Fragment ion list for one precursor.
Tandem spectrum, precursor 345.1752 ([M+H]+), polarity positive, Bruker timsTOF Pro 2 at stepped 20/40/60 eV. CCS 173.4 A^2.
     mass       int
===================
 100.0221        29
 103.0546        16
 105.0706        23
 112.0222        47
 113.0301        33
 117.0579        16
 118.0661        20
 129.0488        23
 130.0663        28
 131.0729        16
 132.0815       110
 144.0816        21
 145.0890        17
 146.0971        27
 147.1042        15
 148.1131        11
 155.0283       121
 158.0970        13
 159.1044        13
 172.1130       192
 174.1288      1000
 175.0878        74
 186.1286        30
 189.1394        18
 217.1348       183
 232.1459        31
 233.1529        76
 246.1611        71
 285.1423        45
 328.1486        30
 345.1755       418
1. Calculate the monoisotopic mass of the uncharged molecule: 344.1671
2. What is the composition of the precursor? C18H25N4OS+
3. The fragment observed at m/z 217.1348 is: C13H17N2O+
4. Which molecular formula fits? C18H24N4OS
5. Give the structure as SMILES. Cc1ncsc1CNC(=O)NC(C)c1cccc(N2CCCC2)c1
